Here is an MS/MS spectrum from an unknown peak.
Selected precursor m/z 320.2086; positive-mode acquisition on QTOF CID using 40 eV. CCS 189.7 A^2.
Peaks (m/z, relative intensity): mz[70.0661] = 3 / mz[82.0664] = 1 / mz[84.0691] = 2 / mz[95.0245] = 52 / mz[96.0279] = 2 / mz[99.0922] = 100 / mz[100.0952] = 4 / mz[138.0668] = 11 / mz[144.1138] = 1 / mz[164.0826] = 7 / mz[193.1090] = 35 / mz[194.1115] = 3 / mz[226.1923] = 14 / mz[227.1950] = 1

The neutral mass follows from [M+H]+ as 320.2086 - 1.0073 = 319.2013 Da.
Mass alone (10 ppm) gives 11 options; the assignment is C16H25N5O2, error +1.6 ppm, RDBE 7.
Annotated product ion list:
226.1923 C12H24N3O+, loss of C4H2N2O
193.1090 C9H13N4O+, loss of C7H13NO
164.0826 C8H10N3O+, loss of C8H16N2O
138.0668 C6H8N3O+, loss of C10H18N2O
99.0922 C5H11N2+, loss of C11H15N3O2
95.0245 C4H3N2O+, loss of C12H23N3O
70.0661 C4H8N+, loss of C12H18N4O2
The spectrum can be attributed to N-cyclohexyl-2-[4-(1H-pyrazole-4-carbonyl)piperazin-1-yl]acetamide, C16H25N5O2, O=C(CN1CCN(C(=O)c2cn[nH]c2)CC1)NC1CCCCC1.
